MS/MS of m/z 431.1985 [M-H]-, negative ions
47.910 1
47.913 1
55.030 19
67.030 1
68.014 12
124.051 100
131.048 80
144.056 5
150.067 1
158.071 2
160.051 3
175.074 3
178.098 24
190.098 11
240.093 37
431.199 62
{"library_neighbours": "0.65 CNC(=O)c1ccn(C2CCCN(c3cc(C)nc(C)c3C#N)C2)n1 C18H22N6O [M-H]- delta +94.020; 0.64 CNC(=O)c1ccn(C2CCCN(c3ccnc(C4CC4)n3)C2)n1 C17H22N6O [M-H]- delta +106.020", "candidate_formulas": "C13H34Cl2N10S (-1.8 ppm), C16H35ClFN4O4P (-2.5 ppm), C24H25FN6O (-3.7 ppm); 66 CHNOPSFCl formulas within 5 ppm", "formula": "C24H25FN6O", "fragments": "240.093 C14H11FN3-", "class": "Organoheterocyclic compounds > Benzimidazoles", "groups": "benzene ring; piperidine; imidazole; pyrimidine; aryl fluoride", "smiles": "CN(c1nccc(=O)[nH]1)C1CCN(c2nc3ccccc3n2Cc2ccc(F)cc2)CC1", "name": "Mizolastine", "instrument": "Orbitrap ID-X", "collision_energy": "NCE 20/30/45/60 merged"}
